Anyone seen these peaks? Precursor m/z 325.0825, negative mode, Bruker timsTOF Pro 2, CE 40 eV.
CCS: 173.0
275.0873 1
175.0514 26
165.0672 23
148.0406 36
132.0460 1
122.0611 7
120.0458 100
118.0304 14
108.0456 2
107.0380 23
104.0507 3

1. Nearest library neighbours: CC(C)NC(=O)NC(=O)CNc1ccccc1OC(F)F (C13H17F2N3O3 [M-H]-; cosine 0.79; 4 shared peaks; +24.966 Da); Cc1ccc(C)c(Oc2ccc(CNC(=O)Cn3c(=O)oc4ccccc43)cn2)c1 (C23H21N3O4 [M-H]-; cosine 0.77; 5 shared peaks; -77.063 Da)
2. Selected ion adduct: [M-H]-
3. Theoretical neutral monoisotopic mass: 326.0901
4. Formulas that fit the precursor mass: C15H16F2N2O2S (-0.9 ppm), C9H15F5N2O5 (-1.0 ppm), C18H12F2N2O2 (+9.5 ppm); 78 CHNOPSFCl formulas within 10 ppm
5. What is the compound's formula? C15H16F2N2O2S
6. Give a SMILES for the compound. O=C(CNc1ccccc1OC(F)F)NCCc1cccs1
